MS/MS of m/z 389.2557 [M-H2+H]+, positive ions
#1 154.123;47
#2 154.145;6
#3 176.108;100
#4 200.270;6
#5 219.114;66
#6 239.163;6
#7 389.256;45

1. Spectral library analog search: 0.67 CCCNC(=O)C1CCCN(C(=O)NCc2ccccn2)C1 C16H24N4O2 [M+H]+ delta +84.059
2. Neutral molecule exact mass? 390.2631
3. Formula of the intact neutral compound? C21H34N4O3
4. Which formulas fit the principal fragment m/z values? 219.114 C12H15N2O2+; 176.108 C11H14NO+; 154.145 C9H18N2+; 154.123 C9H16NO+
5. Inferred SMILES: CCC1CN(C(=O)NCc2ccccc2N2CCOCC2)CCN1CCOC
6. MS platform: Bruker timsTOF Pro 2
7. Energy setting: stepped 20/40 eV
8. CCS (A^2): 185.6
